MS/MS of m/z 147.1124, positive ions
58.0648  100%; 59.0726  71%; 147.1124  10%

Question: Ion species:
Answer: [M+H]+
Question: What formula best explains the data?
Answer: C6H15N2O2+
Question: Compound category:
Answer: Organic acids and derivatives > Carboxylic acids and derivatives > Amino acids, peptides, and analogues
Question: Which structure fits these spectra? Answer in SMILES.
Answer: C[N+](C)(C)NCCC(=O)O
Question: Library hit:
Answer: Mildronate
Question: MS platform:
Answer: Orbitrap ID-X
Question: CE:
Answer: NCE 30
